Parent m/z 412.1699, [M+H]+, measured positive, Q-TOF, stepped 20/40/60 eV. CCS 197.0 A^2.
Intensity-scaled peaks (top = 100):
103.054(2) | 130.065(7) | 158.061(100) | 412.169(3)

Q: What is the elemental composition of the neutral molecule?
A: C22H25N3O3S
Q: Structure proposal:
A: Cc1ccc(S(=O)(=O)N2CCCN(C(=O)c3cn(C)c4ccccc34)CC2)cc1
